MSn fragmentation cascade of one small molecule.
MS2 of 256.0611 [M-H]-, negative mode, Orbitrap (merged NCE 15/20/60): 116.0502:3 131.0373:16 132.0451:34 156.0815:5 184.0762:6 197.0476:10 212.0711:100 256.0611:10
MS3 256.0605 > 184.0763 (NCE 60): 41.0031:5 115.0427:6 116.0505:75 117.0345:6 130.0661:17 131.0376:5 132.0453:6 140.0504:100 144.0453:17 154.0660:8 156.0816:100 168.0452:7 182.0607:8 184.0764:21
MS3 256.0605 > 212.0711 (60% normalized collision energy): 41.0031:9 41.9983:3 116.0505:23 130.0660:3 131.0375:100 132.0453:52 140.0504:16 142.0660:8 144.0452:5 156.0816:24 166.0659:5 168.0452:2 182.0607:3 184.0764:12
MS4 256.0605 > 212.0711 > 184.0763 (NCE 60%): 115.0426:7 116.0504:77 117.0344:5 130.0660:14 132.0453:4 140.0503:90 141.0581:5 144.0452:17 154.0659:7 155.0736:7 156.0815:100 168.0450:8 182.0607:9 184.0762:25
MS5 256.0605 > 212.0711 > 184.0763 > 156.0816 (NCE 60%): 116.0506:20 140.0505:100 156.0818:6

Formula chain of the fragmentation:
C14H10NO4- -(C2O3)-> C12H10NO-
C14H10NO4- -(CO2)-> C13H10NO2- -(CO)-> C12H10NO- -(CO)-> C11H10N-
1. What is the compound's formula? C14H11NO4
2. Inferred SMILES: O=C(O)c1occc1CN1C(=O)Cc2ccccc21
